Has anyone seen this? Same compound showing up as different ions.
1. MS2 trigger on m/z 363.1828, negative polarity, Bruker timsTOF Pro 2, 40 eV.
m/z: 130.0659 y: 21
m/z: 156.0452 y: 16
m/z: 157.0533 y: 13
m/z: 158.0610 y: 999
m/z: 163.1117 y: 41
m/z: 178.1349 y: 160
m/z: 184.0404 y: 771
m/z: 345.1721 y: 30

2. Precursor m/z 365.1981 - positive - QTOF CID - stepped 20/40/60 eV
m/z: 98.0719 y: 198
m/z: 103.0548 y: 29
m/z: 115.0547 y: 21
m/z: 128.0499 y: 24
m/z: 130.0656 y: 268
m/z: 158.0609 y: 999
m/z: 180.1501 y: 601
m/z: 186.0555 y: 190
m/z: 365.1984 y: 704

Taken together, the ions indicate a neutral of 364.1901 from 363.1828 as [M-H]-, 364.1908 from 365.1981 as [M+H]+.
Formula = C21H24N4O2
Fragments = from the [M+H]+ precursor, 186.0555 C11H8NO2+, 180.1501 C10H18N3+, 158.0609 C10H8NO+, 130.0656 C9H8N+, 98.0719 C4H8N3+
Smiles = c12ccccc1cc(CC(=O)Nc1cc(C3CCCCC3)nn1C)c(=O)[nH]2
